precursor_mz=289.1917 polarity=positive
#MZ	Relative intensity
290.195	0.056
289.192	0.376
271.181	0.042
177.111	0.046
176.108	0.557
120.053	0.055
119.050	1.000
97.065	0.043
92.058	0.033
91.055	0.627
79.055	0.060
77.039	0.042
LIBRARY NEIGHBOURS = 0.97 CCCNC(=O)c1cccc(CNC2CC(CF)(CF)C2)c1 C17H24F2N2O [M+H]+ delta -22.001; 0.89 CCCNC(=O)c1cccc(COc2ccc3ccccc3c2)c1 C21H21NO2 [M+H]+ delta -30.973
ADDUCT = [M+H]+
NEUTRAL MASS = 288.1838
CANDIDATE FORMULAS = C14H25FN2O3 (-1.7 ppm), C17H24N2O2 (+2.2 ppm), C15H29O3P (-3.5 ppm), C12H24F4N2O (+6.8 ppm); 10 CHNOPSFCl formulas within 10 ppm
FORMULA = C17H24N2O2
FRAGMENTS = 271.181 C17H23N2O+, 176.108 C11H14NO+, 119.050 C8H7O+, 97.065 C6H9O+, 91.055 C7H7+, 79.055 C6H7+, 77.039 C6H5+
GROUPS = amide, secondary amine, benzene ring
SMILES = CCCNC(=O)c1cccc(CNC2CC3CCC2O3)c1
INSTRUMENT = Bruker timsTOF Pro 2
COLLISION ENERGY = 20/40/60 eV combined
CCS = 181.8
